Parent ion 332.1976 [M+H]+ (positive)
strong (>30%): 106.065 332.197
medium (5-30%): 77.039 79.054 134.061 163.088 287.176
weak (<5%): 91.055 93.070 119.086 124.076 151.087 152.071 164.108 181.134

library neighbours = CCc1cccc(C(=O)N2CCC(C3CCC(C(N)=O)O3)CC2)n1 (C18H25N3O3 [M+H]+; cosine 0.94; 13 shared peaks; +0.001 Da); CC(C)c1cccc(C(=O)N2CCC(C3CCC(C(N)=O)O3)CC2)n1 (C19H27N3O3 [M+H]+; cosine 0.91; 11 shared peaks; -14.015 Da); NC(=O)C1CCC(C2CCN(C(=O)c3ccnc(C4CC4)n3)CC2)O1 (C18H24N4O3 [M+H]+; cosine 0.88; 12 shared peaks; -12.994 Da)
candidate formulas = C11H25N9OS (+0.1 ppm), C18H25N3O3 (+2.2 ppm), C23H25NO (-9.9 ppm); 24 CHNOPSFCl formulas within 10 ppm
formula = C18H25N3O3
rdbe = 8
smiles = C1(C2CCC(C(N)=O)O2)CCN(C(=O)c2cc(CC)ccn2)CC1
instrument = Bruker timsTOF Pro 2
collision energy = 20/40/60 eV combined
ccs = 176.3
